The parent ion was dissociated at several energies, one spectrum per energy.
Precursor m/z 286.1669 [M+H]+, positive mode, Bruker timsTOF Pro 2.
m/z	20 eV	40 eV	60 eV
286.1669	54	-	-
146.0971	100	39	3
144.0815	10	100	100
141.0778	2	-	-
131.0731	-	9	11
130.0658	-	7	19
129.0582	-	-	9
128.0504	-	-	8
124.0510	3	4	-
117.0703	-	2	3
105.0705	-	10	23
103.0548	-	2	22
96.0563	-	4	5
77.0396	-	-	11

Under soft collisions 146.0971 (C10H12N+) leads; under hard collisions 144.0815 (C10H10N+) leads.
1. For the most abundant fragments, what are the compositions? 146.0971 C10H12N+; 144.0815 C10H10N+; 131.0731 C9H9N+; 130.0658 C9H8N+; 105.0705 C8H9+; 103.0548 C8H7+; 77.0396 C6H5+
2. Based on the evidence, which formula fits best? C15H19N5O
3. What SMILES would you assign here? CN1Cc2ccccc2C(NC(=O)CCc2nnc[nH]2)C1
